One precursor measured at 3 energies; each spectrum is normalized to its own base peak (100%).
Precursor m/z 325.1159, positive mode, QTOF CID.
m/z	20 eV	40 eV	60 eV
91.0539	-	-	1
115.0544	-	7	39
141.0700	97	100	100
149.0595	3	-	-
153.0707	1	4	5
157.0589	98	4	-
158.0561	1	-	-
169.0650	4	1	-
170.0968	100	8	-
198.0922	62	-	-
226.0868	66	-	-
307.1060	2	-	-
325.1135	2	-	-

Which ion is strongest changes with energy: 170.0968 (C12H12N+) at the low end, 141.0700 (C11H9+) at the high end.
{"adduct": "[M+H]+", "fragments": "226.0868 C14H12NO2+; 170.0968 C12H12N+; 157.0589 C4H8F3N2O+; 141.0700 C11H9+", "formula": "C16H15F3N2O2", "smiles": "O=C(CNC(=O)Cc1ccc2ccccc2c1)NCC(F)(F)F"}
